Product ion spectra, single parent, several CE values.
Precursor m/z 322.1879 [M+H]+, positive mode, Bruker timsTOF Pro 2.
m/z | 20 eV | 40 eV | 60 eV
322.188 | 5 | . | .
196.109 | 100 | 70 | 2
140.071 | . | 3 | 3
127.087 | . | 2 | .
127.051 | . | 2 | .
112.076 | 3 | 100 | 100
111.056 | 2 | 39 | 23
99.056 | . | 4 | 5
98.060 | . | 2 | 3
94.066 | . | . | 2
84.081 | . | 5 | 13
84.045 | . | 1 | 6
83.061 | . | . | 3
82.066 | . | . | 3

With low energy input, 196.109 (C9H14N3O2+) is the prominent product ion; with high energy input, 112.076 (C6H10NO+) is.
- Can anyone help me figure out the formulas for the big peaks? 196.109 C9H14N3O2+; 112.076 C6H10NO+; 111.056 C5H7N2O+; 84.081 C5H10N+
- Which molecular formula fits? C15H23N5O3
- Structure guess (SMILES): C1C(C)OC(c2nnc(C)o2)CN1Cc1nc(CC(C)C)no1
